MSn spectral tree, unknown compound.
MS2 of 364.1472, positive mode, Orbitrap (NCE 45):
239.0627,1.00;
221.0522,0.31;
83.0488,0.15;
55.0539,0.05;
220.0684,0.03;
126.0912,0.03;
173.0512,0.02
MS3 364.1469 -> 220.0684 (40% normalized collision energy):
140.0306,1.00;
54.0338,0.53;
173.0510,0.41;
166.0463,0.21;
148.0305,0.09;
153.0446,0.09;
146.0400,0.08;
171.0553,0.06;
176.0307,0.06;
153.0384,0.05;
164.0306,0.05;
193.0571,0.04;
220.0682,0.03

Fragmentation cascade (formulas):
C18H20F2N3O3+ -(C7H12O3)-> C11H8F2N3+
Adduct: [M+H]+
Formula: C18H19F2N3O3
Smiles: Cc1cn(-c2c(F)cccc2F)nc1C(=O)N1CCOCC12CCOC2
